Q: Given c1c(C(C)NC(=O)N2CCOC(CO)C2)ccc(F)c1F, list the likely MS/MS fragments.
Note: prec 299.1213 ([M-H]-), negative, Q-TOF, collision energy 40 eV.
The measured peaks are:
80.0501:9[C5H6N-] 86.0610:16[C4H8NO-] 93.0140:7[C6H2F-] 98.0616:5[C5H8NO-] 113.0205:100[C6H3F2-] 139.0364:9[C8H5F2-] 167.0180:34 182.0432:8[C9H6F2NO-]
